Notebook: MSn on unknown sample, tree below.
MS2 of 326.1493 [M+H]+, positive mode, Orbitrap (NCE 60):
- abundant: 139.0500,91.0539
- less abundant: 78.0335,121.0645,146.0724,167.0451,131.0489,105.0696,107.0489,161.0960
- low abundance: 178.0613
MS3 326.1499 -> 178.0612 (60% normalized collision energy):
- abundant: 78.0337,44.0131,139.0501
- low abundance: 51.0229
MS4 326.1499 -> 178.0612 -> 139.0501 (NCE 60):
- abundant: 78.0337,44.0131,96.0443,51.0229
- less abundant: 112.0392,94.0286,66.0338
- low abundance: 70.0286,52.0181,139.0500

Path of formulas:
C18H20N3O3+ -(C10H12O)-> C8H8N3O2+ -(C2HN)-> C6H7N2O2+
Question: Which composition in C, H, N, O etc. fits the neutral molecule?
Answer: C18H19N3O3
Question: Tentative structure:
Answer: COc1ccc(C2CCN(C(=O)c3ccc(C(N)=O)cn3)C2)cc1
